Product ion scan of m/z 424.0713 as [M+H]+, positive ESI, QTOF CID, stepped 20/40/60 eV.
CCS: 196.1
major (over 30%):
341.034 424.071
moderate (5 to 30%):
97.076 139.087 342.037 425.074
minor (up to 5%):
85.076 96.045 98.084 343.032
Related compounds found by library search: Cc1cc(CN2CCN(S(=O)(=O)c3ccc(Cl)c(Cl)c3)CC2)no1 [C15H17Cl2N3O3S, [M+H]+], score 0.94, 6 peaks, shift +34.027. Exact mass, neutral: 423.0631. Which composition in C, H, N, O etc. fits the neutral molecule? C16H17ClF3N3O3S. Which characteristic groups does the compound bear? tertiary amine, sulfonamide, benzene ring, piperazine, trifluoromethyl, aryl chloride. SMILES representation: Cc1cc(CN2CCN(S(=O)(=O)c3ccc(Cl)c(C(F)(F)F)c3)CC2)on1.
